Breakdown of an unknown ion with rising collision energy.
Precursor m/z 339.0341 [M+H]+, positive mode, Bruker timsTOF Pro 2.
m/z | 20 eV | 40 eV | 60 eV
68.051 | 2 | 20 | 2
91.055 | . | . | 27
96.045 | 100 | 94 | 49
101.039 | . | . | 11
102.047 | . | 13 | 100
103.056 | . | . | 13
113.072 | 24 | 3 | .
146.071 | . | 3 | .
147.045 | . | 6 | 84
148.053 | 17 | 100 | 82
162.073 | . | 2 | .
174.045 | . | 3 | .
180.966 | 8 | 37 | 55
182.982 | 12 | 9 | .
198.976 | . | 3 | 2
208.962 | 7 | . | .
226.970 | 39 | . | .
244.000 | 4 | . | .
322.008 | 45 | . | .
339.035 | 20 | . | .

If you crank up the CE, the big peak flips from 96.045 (C5H6NO+) to 102.047 (C8H6+).
FRAGMENTS	322.008 C14H13BrNO3+; 226.970 C9H8BrO2+; 182.982 C8H8Br+; 180.966 C8H6Br+; 148.053 C9H8O2+; 147.045 C9H7O2+; 113.072 C5H9N2O+; 103.056 C8H7+
FORMULA	C14H15BrN2O3
SMILES	Cc1nocc1CNC(C)(C(=O)O)c1cccc(Br)c1
